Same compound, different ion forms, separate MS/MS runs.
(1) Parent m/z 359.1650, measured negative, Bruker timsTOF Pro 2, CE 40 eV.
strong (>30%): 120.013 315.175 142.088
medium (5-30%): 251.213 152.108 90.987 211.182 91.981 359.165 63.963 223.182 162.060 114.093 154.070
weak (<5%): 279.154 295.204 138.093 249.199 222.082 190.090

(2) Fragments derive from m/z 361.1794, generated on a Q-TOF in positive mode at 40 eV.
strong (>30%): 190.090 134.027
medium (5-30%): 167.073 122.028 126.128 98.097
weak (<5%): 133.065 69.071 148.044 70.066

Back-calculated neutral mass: 360.1723 from 359.1650 as [M-H]-, 360.1721 from 361.1794 as [M+H]+.
State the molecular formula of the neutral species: C16H28N2O5S
Note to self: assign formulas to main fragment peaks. from the [M+H]+ precursor, 190.090 C8H16NO2S+; 134.027 C4H8NO2S+; 126.128 C8H16N+; 122.028 C3H8NO2S+; 98.097 C6H12N+
Annotated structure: CCCCC(C(=O)N1CC(C)C(C)(C(=O)O)C1)N1CCCS1(=O)=O
